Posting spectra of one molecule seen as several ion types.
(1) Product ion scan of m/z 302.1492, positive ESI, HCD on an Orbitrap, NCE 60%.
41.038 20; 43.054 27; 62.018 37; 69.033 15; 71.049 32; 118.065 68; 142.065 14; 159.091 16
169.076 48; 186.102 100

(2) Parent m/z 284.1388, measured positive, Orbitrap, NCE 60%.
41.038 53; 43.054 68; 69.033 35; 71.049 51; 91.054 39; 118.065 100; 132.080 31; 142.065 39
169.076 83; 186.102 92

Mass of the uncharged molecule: 301.1419 from 302.1492 as [M+H]+, 301.1421 from 284.1388 as [M+H-H2O]+.
Formula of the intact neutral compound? C16H19N3O3. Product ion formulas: from the [M+H-H2O]+ precursor, 186.102 C11H12N3+; 169.076 C11H9N2+; 118.065 C8H8N+; 43.054 C3H7+; 41.038 C3H5+. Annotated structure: O=C(NCC(O)c1ccc(-n2cccn2)cc1)C1CCOC1. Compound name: N-{2-hydroxy-2-[4-(1H-pyrazol-1-yl)phenyl]ethyl}oxolane-3-carboxamide.
